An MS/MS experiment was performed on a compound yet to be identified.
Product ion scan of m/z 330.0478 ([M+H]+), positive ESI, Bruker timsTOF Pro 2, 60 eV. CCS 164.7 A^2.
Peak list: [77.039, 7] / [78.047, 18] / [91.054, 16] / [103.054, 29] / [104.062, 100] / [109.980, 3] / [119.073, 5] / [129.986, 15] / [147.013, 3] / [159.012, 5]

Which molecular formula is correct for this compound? C13H13ClFN3O2S. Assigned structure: NS(=O)(=O)Cc1ccc(CNc2ncc(Cl)cc2F)cc1.
